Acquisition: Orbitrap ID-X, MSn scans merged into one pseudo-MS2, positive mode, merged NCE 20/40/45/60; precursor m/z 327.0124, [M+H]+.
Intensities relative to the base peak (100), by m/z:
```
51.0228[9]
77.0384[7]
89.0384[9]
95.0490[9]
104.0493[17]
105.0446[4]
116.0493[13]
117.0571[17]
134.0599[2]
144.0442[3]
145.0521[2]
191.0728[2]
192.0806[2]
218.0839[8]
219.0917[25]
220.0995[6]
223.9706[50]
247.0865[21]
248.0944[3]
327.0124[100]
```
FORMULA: C16H11BrN2O
DIAGNOSTIC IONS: 77.0384 = phenyl
SMILES: O=c1c(Br)cc(-c2ccccn2)cn1-c1ccccc1
